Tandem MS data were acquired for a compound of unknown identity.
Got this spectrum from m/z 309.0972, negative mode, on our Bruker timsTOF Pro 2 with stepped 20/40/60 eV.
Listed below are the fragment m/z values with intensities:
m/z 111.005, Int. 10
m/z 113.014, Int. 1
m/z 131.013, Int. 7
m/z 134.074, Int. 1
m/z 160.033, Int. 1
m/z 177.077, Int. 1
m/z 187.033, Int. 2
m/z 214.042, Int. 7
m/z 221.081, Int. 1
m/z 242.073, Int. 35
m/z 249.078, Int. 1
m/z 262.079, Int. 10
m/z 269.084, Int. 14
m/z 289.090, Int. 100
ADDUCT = [M-H]-
NEUTRAL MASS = 310.1041
PRECURSOR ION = C14H12F3N4O-
FRAGMENTS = 289.090 C14H11F2N4O-; 269.084 C14H10FN4O-; 262.079 C13H10F2N3O-; 131.013 C6H2F3-; 111.005 C6HF2-
NEUTRAL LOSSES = FH (hydrogen fluoride) to 289.090
FORMULA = C14H13F3N4O
RDBE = 9
GROUPS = amide, benzene ring, piperidine, aryl fluoride
SMILES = n1[nH]cnc1C1CCCCN1C(=O)c1ccc(F)c(F)c1F
NAME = 2-(1H-1,2,4-triazol-3-yl)-1-(2,3,4-trifluorobenzoyl)piperidine
